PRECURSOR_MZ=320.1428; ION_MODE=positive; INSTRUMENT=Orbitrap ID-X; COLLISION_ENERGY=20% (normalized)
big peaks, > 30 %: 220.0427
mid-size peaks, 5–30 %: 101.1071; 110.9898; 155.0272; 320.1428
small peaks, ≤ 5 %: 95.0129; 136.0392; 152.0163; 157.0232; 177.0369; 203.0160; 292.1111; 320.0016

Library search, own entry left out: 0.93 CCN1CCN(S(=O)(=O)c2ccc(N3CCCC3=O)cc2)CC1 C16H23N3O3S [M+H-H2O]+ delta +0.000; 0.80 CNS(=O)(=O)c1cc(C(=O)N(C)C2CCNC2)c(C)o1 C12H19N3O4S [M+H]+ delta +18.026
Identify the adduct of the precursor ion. [M+H]+
Exact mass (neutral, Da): 319.1354
Empirical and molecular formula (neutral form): C16H21N3O2S
Contained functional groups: amide, tertiary amine, piperazine, furan, thiophene
Molecular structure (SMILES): CN1CCN(C(CNC(=O)c2ccco2)c2ccsc2)CC1
